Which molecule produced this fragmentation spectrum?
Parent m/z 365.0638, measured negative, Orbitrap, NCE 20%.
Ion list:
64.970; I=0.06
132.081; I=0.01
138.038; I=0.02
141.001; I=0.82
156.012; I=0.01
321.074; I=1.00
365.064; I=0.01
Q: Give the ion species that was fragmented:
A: [M-H]-
Q: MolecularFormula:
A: C16H18N2O4S2
Q: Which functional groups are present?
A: carboxylic acid; tertiary amine; sulfonamide; benzene ring; piperazine; thiophene
Q: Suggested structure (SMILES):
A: O=C(O)c1sccc1CN1CCN(S(=O)(=O)c2ccccc2)CC1
Q: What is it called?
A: 3-{[4-(benzenesulfonyl)piperazin-1-yl]methyl}thiophene-2-carboxylic acid
